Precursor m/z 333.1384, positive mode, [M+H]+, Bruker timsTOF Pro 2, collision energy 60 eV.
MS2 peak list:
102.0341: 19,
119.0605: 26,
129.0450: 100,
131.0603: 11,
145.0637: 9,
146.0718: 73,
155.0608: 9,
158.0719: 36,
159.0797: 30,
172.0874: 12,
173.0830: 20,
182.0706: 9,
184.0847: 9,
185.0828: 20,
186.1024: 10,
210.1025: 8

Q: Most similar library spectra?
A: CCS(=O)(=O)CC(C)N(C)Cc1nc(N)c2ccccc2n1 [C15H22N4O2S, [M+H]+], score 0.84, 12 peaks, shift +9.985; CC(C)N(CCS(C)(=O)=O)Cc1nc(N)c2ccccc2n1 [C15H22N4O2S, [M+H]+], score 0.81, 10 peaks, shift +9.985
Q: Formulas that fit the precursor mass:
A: C16H20N4O2S (+1.3 ppm), C23H21Cl (-6.2 ppm), C8H16F4N8O2 (-6.4 ppm), C18H18F2N2O2 (-7.6 ppm), C15H25Cl2F3 (+7.8 ppm); 64 CHNOPSFCl formulas within 10 ppm
Q: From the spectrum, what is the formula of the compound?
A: C16H20N4O2S
Q: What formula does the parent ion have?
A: C16H21N4O2S+
Q: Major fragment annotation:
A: 185.0828 C10H9N4+; 173.0830 C9H9N4+; 158.0719 C9H8N3+; 146.0718 C8H8N3+; 129.0450 C8H5N2+
Q: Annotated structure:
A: C=CCN(Cc1nc(N)c2ccccc2n1)C1CCS(=O)(=O)C1
Q: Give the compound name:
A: 3-{[(4-aminoquinazolin-2-yl)methyl](prop-2-en-1-yl)amino}-1lambda6-thiolane-1,1-dione
